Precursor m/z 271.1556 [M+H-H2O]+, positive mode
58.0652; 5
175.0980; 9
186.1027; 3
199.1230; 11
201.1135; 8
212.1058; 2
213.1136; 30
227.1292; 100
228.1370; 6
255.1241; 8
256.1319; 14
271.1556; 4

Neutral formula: C15H20N4O2
Major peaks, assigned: 256.1319 C14H16N4O+, 255.1241 C14H15N4O+, 227.1292 C13H15N4+, 213.1136 C12H13N4+, 58.0652 C3H8N+
SMILES: N(C)(CCNC)C(=O)c1cn[nH]c1-c1ccc(OC)cc1
MS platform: Orbitrap ID-X
Collision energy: NCE 60%
